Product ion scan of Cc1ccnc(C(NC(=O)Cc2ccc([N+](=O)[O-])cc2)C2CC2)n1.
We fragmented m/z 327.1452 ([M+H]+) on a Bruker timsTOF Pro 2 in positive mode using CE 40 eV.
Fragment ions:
122.0717:74 131.0605:65 132.0688:981 145.0767:290 147.0927:999 164.1180:56
Collision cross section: 181.0
